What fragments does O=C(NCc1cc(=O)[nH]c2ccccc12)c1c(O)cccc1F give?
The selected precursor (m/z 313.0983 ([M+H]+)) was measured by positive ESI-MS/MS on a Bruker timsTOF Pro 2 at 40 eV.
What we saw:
strong (>30%): 130.0662 175.0875
medium (5-30%): 139.0205 [C7H4FO2+] 146.0603 [C9H8NO+] 157.0760 [C10H9N2+] 158.0612 174.0799
weak (<5%): 83.0305 [C5H4F+] 111.0261 129.0522 131.0501 156.0667
